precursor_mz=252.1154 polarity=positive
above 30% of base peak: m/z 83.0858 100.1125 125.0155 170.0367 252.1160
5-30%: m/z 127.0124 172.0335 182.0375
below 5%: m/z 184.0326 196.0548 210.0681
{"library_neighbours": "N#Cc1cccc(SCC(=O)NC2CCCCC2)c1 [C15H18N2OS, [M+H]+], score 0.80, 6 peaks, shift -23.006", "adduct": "[M+H-H2O]+", "neutral_mass": "269.1183", "candidate_formulas": "C14H20ClNO2 (+1.6 ppm), C10H21FNO4P (-2.0 ppm), C11H21ClFNO3 (-2.6 ppm), C9H20FN3O3S (-8.4 ppm); 18 CHNOPSFCl formulas within 10 ppm", "formula": "C14H20ClNO2", "fragments": "182.0375 C9H9ClNO+, 170.0367 C8H9ClNO+, 125.0155 C7H6Cl+, 100.1125 C6H14N+, 83.0858 C6H11+", "groups": "amide; alcohol; benzene ring; aryl chloride", "smiles": "CC(C)CC(O)CNC(=O)Cc1ccccc1Cl", "instrument": "Bruker timsTOF Pro 2", "collision_energy": "20 eV", "ccs": "157.3"}
